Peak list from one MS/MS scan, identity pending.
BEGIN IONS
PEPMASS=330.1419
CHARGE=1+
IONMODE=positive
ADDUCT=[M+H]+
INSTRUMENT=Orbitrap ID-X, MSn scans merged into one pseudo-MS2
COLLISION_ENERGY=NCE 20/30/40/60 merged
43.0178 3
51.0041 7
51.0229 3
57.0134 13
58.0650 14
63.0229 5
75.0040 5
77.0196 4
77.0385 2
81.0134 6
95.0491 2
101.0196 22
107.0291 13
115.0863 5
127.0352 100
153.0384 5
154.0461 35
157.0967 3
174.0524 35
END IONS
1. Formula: C15H18F3N3O2
2. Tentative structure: NC(CC(=O)NCC(=O)NC1CC1)Cc1cc(F)c(F)cc1F
